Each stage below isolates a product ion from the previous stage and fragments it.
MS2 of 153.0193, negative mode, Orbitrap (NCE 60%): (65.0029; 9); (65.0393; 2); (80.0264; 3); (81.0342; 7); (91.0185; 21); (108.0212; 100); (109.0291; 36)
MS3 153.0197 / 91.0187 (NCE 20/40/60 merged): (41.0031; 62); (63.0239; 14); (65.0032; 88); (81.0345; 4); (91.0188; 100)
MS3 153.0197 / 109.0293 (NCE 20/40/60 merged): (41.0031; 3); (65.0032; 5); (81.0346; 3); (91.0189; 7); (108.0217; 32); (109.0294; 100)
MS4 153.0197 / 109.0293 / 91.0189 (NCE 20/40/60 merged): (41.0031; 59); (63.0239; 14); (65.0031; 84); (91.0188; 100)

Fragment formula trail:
C7H5O4-, minus CH2O3 gives C6H3O-
C7H5O4-, minus CO2 gives C6H5O2-, minus H2O gives C6H3O-
Q: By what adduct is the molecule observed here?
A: [M-H]-
Q: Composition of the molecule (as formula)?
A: C7H6O4
Q: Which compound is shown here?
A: 2,3-Dihydroxybenzoic acid
Q: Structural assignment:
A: O=C(O)c1cccc(O)c1O
